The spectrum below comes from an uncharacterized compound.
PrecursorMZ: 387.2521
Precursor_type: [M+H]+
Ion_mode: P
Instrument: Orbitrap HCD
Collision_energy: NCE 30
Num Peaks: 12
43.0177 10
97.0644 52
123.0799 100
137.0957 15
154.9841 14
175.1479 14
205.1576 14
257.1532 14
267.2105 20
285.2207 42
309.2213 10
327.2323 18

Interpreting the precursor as [M+H]+ gives M = 387.2521 - 1.0073, i.e. 386.2448 Da.
There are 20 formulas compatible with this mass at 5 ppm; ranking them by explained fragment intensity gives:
C24H34O4 -2.3 ppm, 96%
C18H35N4O3P +0.4 ppm, 91%
C17H31FN6O3 +1.7 ppm, 91%
C20H30N6O2 +4.7 ppm, 87%
Consensus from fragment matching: C24H34O4 (-2.3 ppm error, RDBE 8).
Main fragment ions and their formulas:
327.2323 C22H31O2+, loss of acetic acid (C2H4O2)
285.2207 C20H29O+, loss of C4H6O3
267.2105 C20H27+, loss of C4H8O4
123.0799 C8H11O+, loss of C16H24O3
97.0644 C6H9O+, loss of C18H26O3
These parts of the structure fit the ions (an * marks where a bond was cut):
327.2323 *C1(C(C)=O)CCC2C3CC(C)C4=CC(=O)CCC4(C)C3CCC21C
285.2207 *C1(*)CCC2C3CC(C)C4=CC(=O)CCC4(C)C3CCC21C
Identification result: Medroxyprogesterone Acetate,(S) (C24H34O4) with SMILES CC(=O)OC1(C(C)=O)CCC2C3CC(C)C4=CC(=O)CCC4(C)C3CCC21C.
